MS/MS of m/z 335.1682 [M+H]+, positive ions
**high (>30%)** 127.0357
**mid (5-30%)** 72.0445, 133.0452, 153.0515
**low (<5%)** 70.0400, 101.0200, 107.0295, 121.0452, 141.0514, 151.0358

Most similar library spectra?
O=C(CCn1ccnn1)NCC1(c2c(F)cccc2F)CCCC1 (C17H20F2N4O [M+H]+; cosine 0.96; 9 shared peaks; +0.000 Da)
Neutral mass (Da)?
334.1605
Candidate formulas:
C17H20F2N4O (+1.2 ppm), C13H27N4O2PS (+5.1 ppm), C15H26O8 (-5.5 ppm), C16H30O3S2 (-8.1 ppm); 40 CHNOPSFCl formulas within 10 ppm
Formula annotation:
C17H20F2N4O
Structure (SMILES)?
O=C(CCn1cncn1)NCC1(c2c(F)cccc2F)CCCC1
MS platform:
Bruker timsTOF Pro 2
Energy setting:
60 eV
CCS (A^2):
176.3
